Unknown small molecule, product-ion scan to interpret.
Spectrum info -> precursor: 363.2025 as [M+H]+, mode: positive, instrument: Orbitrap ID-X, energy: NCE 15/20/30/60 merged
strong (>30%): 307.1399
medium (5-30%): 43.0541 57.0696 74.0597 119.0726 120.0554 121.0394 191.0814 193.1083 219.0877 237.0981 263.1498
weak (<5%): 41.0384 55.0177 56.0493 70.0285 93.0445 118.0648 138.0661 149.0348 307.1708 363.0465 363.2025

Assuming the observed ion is [M+H]+, M is 363.2025 - 1.0073 = 362.1952 Da.
Mass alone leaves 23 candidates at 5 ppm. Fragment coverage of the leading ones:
C16H28F2N4OS +0.1 ppm, 87%
C18H26N4O4 -0.5 ppm, 99%
C18H34O3S2 +0.8 ppm, 67%
C11H26N10O2S -2.4 ppm, 83%
Flag: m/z 191.0814 has no C16H28F2N4OS-derived formula; C18H26N4O4 gives C10H11N2O2+.
The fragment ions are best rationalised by C18H26N4O4 (delta -0.5 ppm, RDBE 8).
Annotated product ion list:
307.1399 C14H19N4O4+, loss of butene (C4H8)
263.1498 C13H19N4O2+, loss of a Boc group, as isobutene + CO2 (C5H8O2)
237.0981 C10H13N4O3+, loss of C8H14O
219.0877 C10H11N4O2+, loss of C8H16O2
193.1083 C9H13N4O+, loss of C9H14O3
191.0814 C10H11N2O2+, loss of C8H16N2O2
121.0394 C6H5N2O+, loss of C12H22N2O3
120.0554 C6H6N3+, loss of C12H21NO4
43.0541 C3H7+, loss of C15H20N4O4
Proposed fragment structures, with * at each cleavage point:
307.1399 *OC(=O)N1CC(NC(=O)c2cccnc2NC(=O)C(C)C)C1
263.1498 *N1CC(NC(=O)c2cccnc2NC(=O)C(C)C)C1
237.0981 *Nc1ncccc1C(=O)NC1CN(C(=O)O*)C1
193.1083 *Nc1ncccc1C(=O)NC1CN(*)C1
Taken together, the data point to CC(C)(C)OC(=O)N1CC(NC(=O)c2cccnc2NC(=O)C(C)C)C1 (C18H26N4O4).
